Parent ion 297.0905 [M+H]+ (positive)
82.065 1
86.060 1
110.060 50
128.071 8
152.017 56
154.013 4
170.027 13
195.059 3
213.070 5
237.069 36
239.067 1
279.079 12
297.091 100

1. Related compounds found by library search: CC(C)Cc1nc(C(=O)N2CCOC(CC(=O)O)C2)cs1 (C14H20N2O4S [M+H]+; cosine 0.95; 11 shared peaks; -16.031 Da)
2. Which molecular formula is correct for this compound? C13H16N2O4S
3. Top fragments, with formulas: 279.079 C13H15N2O3S+, 237.069 C11H13N2O2S+, 152.017 C7H6NOS+, 128.071 C6H10NO2+, 110.060 C6H8NO+
4. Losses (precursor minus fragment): H2O (water) to 279.079; C2H4O2 (acetic acid) to 237.069
5. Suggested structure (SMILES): O=C(O)CC1CN(C(=O)c2csc(C3CC3)n2)CCO1
6. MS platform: Bruker timsTOF Pro 2
7. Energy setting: 20 eV
8. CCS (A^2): 164.7
